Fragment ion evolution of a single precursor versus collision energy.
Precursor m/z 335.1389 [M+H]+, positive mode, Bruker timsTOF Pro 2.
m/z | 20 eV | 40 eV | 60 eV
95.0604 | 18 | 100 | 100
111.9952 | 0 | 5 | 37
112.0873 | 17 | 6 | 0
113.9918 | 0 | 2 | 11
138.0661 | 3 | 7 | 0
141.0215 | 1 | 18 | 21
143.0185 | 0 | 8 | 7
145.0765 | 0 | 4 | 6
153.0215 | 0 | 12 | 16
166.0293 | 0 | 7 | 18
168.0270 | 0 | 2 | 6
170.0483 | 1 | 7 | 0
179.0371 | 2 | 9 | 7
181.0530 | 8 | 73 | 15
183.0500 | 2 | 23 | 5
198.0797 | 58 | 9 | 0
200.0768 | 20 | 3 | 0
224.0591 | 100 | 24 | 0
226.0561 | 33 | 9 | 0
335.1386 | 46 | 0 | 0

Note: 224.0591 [C10H11ClN3O+] is the top peak at low CE, replaced by 95.0604 [C5H7N2+] once the energy is high.
Major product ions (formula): 224.0591 C10H11ClN3O+, 198.0797 C9H13ClN3+, 181.0530 C9H10ClN2+, 153.0215 C7H6ClN2+, 141.0215 C6H6ClN2+, 112.0873 C5H10N3+, 111.9952 C5H3ClN+, 95.0604 C5H7N2+
What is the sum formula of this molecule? C15H19ClN6O
Annotated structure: Cn1nccc1CNC(=O)NC1CCN(c2ncccc2Cl)C1
